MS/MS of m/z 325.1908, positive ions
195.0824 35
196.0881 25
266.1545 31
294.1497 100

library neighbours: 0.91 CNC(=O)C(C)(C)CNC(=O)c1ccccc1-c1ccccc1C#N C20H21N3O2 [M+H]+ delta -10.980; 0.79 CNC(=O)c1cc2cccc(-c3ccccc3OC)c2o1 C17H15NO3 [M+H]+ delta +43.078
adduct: [M+H]+
candidate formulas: C20H24N2O2 (-0.8 ppm), C11H26FN6O2P (-1.1 ppm), C15H24F4N2O (+3.2 ppm), C17H25FN2O3 (-4.3 ppm), C13H29FN4S2 (+5.4 ppm); 27 CHNOPSFCl formulas within 10 ppm
formula: C20H24N2O2
precursor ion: C20H25N2O2+
fragments: 294.1497 C19H20NO2+, 266.1545 C18H20NO+, 195.0824 C14H11O+
neutral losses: CH5N (methylamine) to 294.1497
smiles: CNC(=O)C(C)(C)CNC(=O)c1ccccc1-c1ccccc1C
instrument: Bruker timsTOF Pro 2
collision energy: 20 eV
ccs: 171.7
